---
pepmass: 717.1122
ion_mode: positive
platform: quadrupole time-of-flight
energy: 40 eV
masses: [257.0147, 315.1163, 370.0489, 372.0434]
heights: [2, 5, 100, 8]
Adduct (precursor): [2M+Na]+. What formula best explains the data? C15H14ClN5OS.
